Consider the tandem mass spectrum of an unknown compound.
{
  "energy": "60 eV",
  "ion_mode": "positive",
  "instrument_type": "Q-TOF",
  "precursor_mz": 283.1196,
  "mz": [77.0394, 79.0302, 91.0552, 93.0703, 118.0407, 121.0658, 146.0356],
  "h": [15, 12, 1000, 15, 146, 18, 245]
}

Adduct [M+H]+ -> M = 283.1196 - 1.0073 = 282.1123 Da
Formula: C15H14N4O2, +2.3 ppm, RDBE 11 (one of 25 candidates at 10 ppm).
Proposed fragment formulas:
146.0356 C7H4N3O+, loss of C8H11NO
118.0407 C6H4N3+, loss of C9H11NO2
91.0552 C7H7+, loss of C8H8N4O2; benzyl/tropylium
Putative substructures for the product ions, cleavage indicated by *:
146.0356 *C(=O)c1cnn2cccnc12
118.0407 *c1cnn2cccnc12
91.0552 *Cc1ccccc1*
In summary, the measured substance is c12ncccn1ncc2C(=O)NCc1ccccc1OC, of composition C15H14N4O2.
